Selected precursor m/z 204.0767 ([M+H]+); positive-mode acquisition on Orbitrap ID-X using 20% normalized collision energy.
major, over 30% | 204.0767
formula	C10H9N3O2
smiles	Cc1nc(C(=O)O)nn1-c1ccccc1
